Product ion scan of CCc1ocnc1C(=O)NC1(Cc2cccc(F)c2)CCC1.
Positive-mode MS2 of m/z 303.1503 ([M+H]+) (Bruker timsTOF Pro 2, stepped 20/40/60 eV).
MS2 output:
S (30-100%): [109.0454 [C7H6F+] 124.0401 [C6H6NO2+] 141.0666 [C6H9N2O2+]]
M (5-30%): [83.0300 163.0926 [C11H12F+]]
W (0-5%): [68.0141 135.0612 [C9H8F+]]
Ion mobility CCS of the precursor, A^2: 164.9
